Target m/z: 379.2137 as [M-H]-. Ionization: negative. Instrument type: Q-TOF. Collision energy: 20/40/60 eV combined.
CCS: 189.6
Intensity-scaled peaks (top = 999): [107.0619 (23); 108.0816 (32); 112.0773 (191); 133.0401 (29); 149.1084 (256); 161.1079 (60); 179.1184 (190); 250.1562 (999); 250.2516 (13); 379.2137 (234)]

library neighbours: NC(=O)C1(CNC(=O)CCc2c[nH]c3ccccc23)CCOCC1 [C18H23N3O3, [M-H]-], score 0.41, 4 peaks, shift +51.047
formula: C22H28N4O2
smiles: c1cc(CN(CC)C(=O)C2CCOC2c2cnn(C(C)C)c2)cc2cc[nH]c12
